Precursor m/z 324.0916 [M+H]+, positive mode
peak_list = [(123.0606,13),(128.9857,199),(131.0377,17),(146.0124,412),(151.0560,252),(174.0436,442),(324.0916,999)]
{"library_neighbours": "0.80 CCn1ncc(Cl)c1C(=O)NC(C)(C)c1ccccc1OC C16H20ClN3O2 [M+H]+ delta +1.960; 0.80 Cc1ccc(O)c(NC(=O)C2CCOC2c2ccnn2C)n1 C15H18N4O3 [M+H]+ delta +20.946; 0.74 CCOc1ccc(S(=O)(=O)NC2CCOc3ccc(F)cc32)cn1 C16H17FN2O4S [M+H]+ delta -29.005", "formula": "C15H15ClFN3O2", "fragments": "151.0560 C9H8FO+", "groups": "amide; benzene ring; pyrazole; aryl fluoride; aryl chloride", "smiles": "CCn1ncc(Cl)c1C(=O)NC1CCOc2ccc(F)cc21", "instrument": "Bruker timsTOF Pro 2", "collision_energy": "20 eV", "ccs": "176.4"}
